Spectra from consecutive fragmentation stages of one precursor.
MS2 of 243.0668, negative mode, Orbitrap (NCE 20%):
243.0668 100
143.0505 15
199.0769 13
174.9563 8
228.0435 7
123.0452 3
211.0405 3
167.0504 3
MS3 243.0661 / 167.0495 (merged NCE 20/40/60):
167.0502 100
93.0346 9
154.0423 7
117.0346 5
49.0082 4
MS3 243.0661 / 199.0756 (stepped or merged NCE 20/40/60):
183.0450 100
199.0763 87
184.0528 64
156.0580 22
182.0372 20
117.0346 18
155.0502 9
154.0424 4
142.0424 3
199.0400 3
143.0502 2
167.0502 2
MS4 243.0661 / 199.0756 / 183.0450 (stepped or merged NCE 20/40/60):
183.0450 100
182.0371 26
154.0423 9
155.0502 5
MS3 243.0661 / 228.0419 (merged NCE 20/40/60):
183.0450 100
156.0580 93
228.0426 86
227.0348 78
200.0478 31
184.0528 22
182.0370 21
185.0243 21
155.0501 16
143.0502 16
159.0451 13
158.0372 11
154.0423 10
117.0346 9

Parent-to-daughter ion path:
C14H11O4-, minus C2H4O3 gives C12H7O-
C14H11O4-, minus CO2 gives C13H11O2-, minus CH4 gives C12H7O2-
C14H11O4-, minus CH3 gives C13H8O4-
Adduct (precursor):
[M-H]-
Molecular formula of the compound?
C14H12O4
Tentative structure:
COc1cc(C=Cc2ccc(O)cc2)oc(=O)c1
Name:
6-[2-(4-Hydroxyphenyl)ethenyl]-4-methoxypyran-2-one
